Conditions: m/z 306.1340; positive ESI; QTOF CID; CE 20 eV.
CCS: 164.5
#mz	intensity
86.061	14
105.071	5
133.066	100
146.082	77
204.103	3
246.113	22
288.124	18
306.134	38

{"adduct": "[M+H]+", "neutral_mass": "305.1263", "fragments": "246.113 C14H16NO3+, 146.082 C6H12NO3+, 133.066 C9H9O+", "formula": "C16H19NO5", "smiles": "O=C(O)CC1COCCN1C(=O)C1CCOc2ccccc21"}
